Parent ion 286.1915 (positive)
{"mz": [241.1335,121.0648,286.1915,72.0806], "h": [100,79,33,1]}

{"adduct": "[M+H]+", "formula": "C17H23N3O", "class": "Benzene and substituted derivatives / Benzylamines", "smiles": "COc1ccc(CN(CCN(C)C)c2ccccn2)cc1", "name": "Mepyramine", "instrument": "Orbitrap ID-X", "collision_energy": "NCE 15"}
